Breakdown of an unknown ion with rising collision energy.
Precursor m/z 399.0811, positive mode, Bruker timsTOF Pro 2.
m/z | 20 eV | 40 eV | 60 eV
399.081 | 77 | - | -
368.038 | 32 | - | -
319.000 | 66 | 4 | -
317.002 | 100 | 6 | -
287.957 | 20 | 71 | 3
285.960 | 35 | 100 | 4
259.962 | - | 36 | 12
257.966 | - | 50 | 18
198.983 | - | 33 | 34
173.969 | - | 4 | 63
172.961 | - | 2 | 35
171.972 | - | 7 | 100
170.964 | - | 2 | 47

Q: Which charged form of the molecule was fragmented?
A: [M+H]+
Q: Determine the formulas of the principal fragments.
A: 368.038 C16H16Cl2N3OS+; 317.002 C11H11Cl2N4OS+; 285.960 C10H6Cl2N3OS+; 257.966 C9H6Cl2N3S+
Q: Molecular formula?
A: C17H20Cl2N4OS
Q: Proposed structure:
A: CNC(=O)CSc1nnc(-c2ccc(Cl)cc2Cl)n1C1CCCCC1
Q: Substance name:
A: 2-{[4-cyclohexyl-5-(2,4-dichlorophenyl)-4H-1,2,4-triazol-3-yl]sulfanyl}-N-methylacetamide
